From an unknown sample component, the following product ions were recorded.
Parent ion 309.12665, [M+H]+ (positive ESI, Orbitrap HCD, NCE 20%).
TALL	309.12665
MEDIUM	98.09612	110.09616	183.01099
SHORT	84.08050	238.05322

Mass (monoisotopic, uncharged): 308.1195
Annotated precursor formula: C15H21N2O3S+
Exercise: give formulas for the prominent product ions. 183.01099 C8H7O3S+, 110.09616 C7H12N+, 98.09612 C6H12N+
Assign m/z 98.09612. C6H12N+
What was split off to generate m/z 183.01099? C7H14N2
MolecularFormula: C15H20N2O3S
What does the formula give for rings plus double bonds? 7
Groups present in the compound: tertiary amine; sulfonamide; benzene ring; pyrrolidine
Structure, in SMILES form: O=S(=O)(c1ccc2c(c1)CCO2)N1CC(N2CCCC2)C1
